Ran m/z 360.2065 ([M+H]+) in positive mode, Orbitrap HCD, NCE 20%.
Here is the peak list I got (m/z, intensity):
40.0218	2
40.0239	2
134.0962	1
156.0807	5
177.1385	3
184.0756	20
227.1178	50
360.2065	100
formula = C23H25N3O
name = 2-(1-PHENYL-1H-PYRROL-2-YL)-N-[2-(1,2,3,4-TETRAHYDROISOQUINOLIN-2-YL)ETHYL]ACETAMIDE
smiles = O=C(Cc1cccn1-c1ccccc1)NCCN1CCc2ccccc2C1
